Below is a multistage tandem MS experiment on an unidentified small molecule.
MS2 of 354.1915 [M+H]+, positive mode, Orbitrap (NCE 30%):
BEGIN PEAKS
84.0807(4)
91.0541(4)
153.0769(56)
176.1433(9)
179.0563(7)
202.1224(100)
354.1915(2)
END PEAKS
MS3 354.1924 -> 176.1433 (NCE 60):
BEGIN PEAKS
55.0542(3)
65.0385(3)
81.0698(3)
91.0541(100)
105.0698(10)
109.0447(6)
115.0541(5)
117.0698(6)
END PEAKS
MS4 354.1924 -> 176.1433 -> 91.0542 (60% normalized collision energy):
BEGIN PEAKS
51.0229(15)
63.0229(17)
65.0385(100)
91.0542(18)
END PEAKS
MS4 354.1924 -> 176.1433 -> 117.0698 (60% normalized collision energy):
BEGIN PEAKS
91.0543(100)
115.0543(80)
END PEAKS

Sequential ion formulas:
C19H24N5O2+ -(C7H6N4O2)-> C12H18N+ -(C5H11N)-> C7H7+
C19H24N5O2+ -(C7H6N4O2)-> C12H18N+ -(C3H9N)-> C9H9+
- Which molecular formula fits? C19H23N5O2
- Resolved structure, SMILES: C1CN(C(=O)Nc2ccc(C(=O)NC)nn2)C(C)(Cc2ccccc2)C1
